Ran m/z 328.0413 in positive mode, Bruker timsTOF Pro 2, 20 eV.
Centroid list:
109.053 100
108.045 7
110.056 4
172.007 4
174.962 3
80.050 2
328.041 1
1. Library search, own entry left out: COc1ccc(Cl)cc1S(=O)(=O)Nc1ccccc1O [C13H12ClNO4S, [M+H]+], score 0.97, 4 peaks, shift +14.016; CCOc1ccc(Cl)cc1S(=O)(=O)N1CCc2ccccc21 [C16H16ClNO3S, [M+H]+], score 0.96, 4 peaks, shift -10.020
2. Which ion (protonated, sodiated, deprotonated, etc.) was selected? [M+H]+
3. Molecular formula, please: C14H14ClNO4S
4. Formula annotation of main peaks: 174.962 C6H4ClO2S+; 172.007 C6H6NO3S+; 109.053 C6H7NO+; 108.045 C6H6NO+
5. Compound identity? 5-chloro-2-ethoxy-N-(2-hydroxyphenyl)benzene-1-sulfonamide
6. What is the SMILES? CCOc1ccc(Cl)cc1S(=O)(=O)Nc1ccccc1O
